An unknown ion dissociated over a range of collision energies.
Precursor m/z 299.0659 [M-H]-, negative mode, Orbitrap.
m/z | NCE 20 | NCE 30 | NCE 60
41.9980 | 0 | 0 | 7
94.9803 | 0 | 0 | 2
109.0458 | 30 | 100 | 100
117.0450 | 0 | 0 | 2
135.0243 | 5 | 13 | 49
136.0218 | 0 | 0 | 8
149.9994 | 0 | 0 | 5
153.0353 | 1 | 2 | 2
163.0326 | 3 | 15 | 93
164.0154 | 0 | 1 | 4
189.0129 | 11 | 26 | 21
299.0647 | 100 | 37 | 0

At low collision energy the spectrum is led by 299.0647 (C16H12FN2OS-); at high energy, 109.0458 (C7H6F-) takes over.
Question: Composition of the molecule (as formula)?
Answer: C16H13FN2OS
Question: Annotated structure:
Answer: Cc1nc2ccc(NC(=O)Cc3ccc(F)cc3)cc2s1
